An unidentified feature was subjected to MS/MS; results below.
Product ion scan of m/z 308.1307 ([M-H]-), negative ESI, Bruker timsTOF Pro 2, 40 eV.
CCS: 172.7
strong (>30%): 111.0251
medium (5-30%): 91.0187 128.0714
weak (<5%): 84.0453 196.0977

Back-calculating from [M-H]-, 308.1307 + 1.0073 yields a neutral mass of 309.1380 Da.
Mass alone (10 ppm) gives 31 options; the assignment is C16H20FNO4, error +1.1 ppm, RDBE 7.
Identify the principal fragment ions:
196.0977 C10H14NO3-, loss of C6H5FO
128.0714 C6H10NO2-, loss of C10H9FO2
111.0251 C6H4FO-, loss of C10H15NO3
91.0187 C6H3O-, loss of C10H16FNO3
The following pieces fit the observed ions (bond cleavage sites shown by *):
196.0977 *CCCC(=O)N1CCC(C)(C(=O)O)C1
128.0714 *N1CCC(C)(C(=O)O)C1
111.0251 *Oc1cccc(F)c1
91.0187 *Oc1cccc(*)c1
The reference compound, CC1(C(=O)O)CCN(C(=O)CCCOc2cccc(F)c2)C1, has the formula C16H20FNO4.
